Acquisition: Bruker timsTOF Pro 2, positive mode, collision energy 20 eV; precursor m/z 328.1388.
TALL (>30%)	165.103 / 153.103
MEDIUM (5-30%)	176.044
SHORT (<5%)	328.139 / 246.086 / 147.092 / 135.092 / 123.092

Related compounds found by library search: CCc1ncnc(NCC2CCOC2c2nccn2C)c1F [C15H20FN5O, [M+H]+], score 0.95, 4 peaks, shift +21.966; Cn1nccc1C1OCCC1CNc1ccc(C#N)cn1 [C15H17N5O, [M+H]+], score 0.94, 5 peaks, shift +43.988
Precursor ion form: [M+H]+
Molecular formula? C14H16F3N5O
In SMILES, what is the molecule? Cn1cc(C2OCCC2CNc2nccc(C(F)(F)F)n2)cn1
